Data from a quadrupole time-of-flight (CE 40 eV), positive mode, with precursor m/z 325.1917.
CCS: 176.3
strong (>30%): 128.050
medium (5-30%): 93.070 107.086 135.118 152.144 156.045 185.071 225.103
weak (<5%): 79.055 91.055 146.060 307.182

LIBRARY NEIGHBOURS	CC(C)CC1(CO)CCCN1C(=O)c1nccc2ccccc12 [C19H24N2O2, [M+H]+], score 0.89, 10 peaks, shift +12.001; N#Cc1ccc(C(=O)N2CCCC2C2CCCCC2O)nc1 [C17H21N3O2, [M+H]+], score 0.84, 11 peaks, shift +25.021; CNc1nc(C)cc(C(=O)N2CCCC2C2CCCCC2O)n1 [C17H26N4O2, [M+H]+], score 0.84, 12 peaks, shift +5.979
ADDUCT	[M+H]+
NEUTRAL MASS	324.1838
FORMULA	C20H24N2O2
FRAGMENTS	156.045 C10H6NO+, 128.050 C9H6N+, 93.070 C7H9+
SMILES	O=C(c1nccc2ccccc12)N1CCCC1C1CCCCC1O
